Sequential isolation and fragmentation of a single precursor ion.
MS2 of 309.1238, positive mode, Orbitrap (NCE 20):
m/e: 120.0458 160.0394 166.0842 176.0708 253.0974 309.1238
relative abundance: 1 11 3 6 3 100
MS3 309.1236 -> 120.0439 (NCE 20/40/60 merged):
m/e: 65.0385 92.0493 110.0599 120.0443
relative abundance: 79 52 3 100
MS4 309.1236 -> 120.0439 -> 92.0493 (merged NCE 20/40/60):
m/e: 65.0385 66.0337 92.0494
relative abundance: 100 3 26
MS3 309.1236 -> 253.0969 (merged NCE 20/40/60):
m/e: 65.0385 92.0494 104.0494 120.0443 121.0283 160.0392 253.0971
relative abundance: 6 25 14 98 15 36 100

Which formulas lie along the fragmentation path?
C18H17N2O3+ -(C11H11NO2)-> C7H6NO+ -(CO)-> C6H6N+
C18H17N2O3+ -(C3H4O)-> C15H13N2O2+
Q: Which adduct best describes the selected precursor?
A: [M+H]+
Q: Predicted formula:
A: C18H16N2O3
Q: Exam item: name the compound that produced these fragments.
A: N-[4-(8-methyl-4-oxo-4H-3,1-benzoxazin-2-yl)phenyl]propanamide
Q: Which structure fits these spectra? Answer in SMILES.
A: CCC(=O)Nc1ccc(-c2nc3c(C)cccc3c(=O)o2)cc1
